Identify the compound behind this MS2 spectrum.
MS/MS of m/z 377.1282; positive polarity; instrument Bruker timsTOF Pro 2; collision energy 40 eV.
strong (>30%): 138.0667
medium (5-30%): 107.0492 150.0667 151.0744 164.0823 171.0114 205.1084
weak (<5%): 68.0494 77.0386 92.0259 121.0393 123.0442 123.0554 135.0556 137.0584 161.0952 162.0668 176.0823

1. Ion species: [M+H]+
2. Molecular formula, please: C17H20N4O4S
3. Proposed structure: COc1ccc(S(=O)(=O)N2CCN(c3cc(C(N)=O)ccn3)CC2)cc1
